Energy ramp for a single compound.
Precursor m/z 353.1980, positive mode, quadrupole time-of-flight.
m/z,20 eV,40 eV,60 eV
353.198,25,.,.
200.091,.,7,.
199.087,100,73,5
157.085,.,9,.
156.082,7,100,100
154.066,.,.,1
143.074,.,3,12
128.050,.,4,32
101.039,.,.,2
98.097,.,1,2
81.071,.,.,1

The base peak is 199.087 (C12H11N2O+) when the collision energy is low and 156.082 (C11H10N+) when it is high.
{"adduct": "[M+H]+", "fragments": "199.087 C12H11N2O+; 156.082 C11H10N+; 143.074 C10H9N+; 128.050 C9H6N+", "formula": "C20H24N4O2", "smiles": "O=C1CN(C(=O)NCCc2ccc3ccccc3n2)C2CCCCC2N1"}
